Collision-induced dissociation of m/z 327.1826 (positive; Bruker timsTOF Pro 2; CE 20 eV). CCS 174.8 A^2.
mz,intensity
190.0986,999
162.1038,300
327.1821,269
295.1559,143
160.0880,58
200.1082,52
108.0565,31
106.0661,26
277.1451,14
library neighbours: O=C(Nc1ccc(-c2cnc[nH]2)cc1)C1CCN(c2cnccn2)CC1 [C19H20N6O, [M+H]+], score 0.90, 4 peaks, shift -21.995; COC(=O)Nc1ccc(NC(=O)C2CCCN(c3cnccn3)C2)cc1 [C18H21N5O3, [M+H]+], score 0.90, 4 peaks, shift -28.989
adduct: [M+H]+
formula: C18H22N4O2
neutral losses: CH4O (methanol) to 295.1559
rdbe: 10
smiles: COCc1cccc(NC(=O)C2CCN(c3ncccn3)CC2)c1
